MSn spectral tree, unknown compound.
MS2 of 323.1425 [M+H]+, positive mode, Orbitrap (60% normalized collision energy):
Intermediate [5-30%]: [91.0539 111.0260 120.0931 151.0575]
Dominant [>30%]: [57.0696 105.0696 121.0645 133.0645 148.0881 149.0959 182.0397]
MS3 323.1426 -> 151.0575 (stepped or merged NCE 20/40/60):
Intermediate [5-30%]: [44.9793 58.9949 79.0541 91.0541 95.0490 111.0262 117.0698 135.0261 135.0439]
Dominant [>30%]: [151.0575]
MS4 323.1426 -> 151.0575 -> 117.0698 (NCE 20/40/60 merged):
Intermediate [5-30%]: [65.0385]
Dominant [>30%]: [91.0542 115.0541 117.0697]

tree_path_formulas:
C16H23N2O3S+ -(C7H12N2O3)-> C9H11S+ -(H2S)-> C9H9+
Q: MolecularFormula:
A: C16H22N2O3S
Q: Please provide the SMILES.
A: CCOc1ccc(C(C)(C)C)cc1S(=O)(=O)n1ccc(C)n1
Q: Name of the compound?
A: 1-(5-tert-butyl-2-ethoxyphenyl)sulfonyl-3-methylpyrazole
